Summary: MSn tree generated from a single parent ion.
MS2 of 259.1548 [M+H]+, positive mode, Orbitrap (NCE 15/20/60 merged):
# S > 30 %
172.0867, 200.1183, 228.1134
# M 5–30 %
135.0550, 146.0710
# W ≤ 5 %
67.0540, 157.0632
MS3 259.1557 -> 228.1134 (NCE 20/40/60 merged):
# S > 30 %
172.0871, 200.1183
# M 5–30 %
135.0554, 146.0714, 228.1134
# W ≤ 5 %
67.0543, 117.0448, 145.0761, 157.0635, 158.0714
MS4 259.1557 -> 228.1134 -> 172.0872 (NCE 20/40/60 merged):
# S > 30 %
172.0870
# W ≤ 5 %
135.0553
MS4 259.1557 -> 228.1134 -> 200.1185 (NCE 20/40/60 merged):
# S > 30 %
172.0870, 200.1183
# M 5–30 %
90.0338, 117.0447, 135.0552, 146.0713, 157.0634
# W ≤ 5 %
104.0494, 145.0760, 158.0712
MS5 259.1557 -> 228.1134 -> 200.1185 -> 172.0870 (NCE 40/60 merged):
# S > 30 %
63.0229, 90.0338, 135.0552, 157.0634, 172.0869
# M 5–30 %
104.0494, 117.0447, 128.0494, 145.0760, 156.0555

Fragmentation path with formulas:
C14H19N4O+ -(CH5N)-> C13H14N3O+ -(C3H4O)-> C10H10N3+
C14H19N4O+ -(CH5N)-> C13H14N3O+ -(CO)-> C12H14N3+ -(C2H4)-> C10H10N3+
Provide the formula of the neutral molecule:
C14H18N4O
Which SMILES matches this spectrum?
CNC(=O)C1CCCCN1c1ccc(C#N)c(C)n1
